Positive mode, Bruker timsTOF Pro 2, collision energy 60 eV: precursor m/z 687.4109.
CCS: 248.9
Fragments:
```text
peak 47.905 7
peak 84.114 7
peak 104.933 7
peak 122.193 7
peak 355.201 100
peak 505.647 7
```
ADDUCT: [2M+Na]+
FORMULA: C19H28N2O3
